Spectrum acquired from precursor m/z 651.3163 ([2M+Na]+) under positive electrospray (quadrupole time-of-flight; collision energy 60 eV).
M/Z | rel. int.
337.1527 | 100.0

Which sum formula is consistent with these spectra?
C18H22N2O3
Which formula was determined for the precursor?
C36H44N4NaO6+
